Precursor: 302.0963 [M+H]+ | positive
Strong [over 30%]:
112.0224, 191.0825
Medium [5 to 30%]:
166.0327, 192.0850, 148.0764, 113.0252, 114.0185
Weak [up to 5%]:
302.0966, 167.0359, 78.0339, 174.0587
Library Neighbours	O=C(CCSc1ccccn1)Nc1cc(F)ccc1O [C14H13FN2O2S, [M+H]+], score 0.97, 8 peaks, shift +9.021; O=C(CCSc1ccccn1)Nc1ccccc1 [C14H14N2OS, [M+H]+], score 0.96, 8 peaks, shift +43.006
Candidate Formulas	C10H18F3N3S2 (-1.3 ppm), C15H15N3O2S (+1.7 ppm), C13H17FNO4P (+3.7 ppm), C13H14F3N3S (+9.9 ppm); 45 CHNOPSFCl formulas within 10 ppm
Formula	C15H15N3O2S
Groups	amide, thioether, benzene ring, pyridine
Smiles	NC(=O)c1ccc(NC(=O)CCSc2ccccn2)cc1
Name	4-[3-(pyridin-2-ylsulfanyl)propanamido]benzamide
Instrument	Bruker timsTOF Pro 2
Collision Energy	20 eV
Ccs	174.5
